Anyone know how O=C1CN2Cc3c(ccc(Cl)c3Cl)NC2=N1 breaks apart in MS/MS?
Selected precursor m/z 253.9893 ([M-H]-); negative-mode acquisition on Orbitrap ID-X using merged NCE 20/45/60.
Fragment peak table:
253.9882/100 (C10H6Cl2N3O-)
224.9619/29 (C9H3Cl2N2O-)
251.9726/14
183.9719/8 (C8H4Cl2N-)
225.9935/7 (C9H6Cl2N3-)
41.9981/5 (CNO-)
182.0352/5 (C10H4N3O-)
188.9858/4 (C9H2ClN2O-)
